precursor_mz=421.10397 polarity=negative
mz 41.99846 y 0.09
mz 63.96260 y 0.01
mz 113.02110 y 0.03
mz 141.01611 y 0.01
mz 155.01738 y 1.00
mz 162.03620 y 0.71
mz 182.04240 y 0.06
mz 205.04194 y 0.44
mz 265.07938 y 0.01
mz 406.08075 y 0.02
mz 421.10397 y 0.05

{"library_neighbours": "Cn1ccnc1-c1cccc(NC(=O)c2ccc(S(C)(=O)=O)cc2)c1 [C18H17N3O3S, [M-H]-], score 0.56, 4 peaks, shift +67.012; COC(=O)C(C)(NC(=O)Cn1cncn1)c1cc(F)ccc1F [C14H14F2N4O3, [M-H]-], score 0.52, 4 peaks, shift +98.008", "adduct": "[M-H]-", "formula": "C20H20F2N2O4S", "fragments": "205.04194 C10H6FN2O2-; 182.04240 C9H6F2NO-; 162.03620 C9H5FNO-; 155.01738 C7H7O2S-; 41.99846 CNO-", "diagnostic_ions": "41.99846 = cyanate", "smiles": "Cc1ccc(S(=O)(=O)CCCN2C(=O)NC(C)(c3ccc(F)cc3F)C2=O)cc1", "name": "5-(2,4-difluorophenyl)-5-methyl-3-[3-(4-methylbenzenesulfonyl)propyl]imidazolidine-2,4-dione", "instrument": "Orbitrap ID-X", "collision_energy": "30% (normalized)"}
